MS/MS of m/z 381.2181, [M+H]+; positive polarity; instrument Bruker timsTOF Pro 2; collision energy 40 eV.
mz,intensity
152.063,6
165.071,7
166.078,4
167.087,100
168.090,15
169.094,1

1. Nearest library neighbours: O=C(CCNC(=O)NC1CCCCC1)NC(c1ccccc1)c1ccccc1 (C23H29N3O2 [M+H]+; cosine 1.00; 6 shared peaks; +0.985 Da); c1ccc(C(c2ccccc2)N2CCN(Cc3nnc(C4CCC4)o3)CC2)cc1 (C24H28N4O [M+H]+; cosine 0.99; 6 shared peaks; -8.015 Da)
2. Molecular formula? C23H28N2O3
3. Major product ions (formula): 167.087 C13H11+; 166.078 C13H10+; 165.071 C13H9+
4. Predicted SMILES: COC(=O)C1CCN(C(=O)CN(C)C(c2ccccc2)c2ccccc2)CC1
